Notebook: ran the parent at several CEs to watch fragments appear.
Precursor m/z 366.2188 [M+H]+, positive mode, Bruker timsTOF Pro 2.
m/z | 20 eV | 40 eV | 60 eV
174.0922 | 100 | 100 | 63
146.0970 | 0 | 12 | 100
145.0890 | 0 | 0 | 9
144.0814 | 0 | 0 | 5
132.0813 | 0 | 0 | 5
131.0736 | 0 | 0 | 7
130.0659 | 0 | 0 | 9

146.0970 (C10H12N+) becomes the base peak at high energy, while 174.0922 (C11H12NO+) holds that role at low energy.
{"fragments": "174.0922 C11H12NO+, 146.0970 C10H12N+", "formula": "C22H27N3O2", "smiles": "c1cccc(CC(NCc2ccc3c(c2)CCC(=O)N3C)C(=O)N(C)C)c1"}
